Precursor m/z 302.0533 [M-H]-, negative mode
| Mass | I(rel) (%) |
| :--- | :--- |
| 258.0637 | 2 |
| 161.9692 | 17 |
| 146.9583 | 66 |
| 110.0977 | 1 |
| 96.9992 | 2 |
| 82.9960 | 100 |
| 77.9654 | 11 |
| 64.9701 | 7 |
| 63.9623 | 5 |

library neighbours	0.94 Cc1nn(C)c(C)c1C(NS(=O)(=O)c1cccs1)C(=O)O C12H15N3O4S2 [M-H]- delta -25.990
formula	C12H17NO4S2
precursor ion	C12H16NO4S2-
groups	carboxylic acid; sulfonamide; pyrrolidine; thiophene
smiles	CC(C)C1(C(=O)O)CCN(S(=O)(=O)c2cccs2)C1
instrument	Orbitrap ID-X
collision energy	60% (normalized)
